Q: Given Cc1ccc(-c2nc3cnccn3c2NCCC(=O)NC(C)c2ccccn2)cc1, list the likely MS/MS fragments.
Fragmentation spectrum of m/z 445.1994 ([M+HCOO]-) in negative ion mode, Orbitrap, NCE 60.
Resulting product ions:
44.9979 = 100 / 163.0879 = 89 [C9H11N2O-] / 147.0566 = 20 [C8H7N2O-] / 148.0643 = 17 [C8H8N2O-] / 92.0505 = 15 [C6H6N-] / 84.0453 = 7 [C4H6NO-] / 58.0296 = 7 [C2H4NO-] / 145.0772 = 7 [C9H9N2-] / 41.9982 = 4 [CNO-] / 120.0818 = 3 / 119.0615 = 2 [C7H7N2-] / 121.0773 = 2 [C7H9N2-]
